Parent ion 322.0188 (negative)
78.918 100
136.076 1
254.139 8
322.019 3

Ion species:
[M-H]-
Determine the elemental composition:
C13H14BrN3O2
What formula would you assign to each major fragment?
78.918 Br-
Which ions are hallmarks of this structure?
78.918 = bromide
Which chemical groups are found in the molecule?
carboxylic acid, aniline nitrogen, benzene ring, pyrazole, aryl bromide
Any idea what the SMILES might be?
O=C(O)c1cc(Br)cc(NCCCn2cccn2)c1
MS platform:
Orbitrap ID-X
Which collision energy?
30% (normalized)
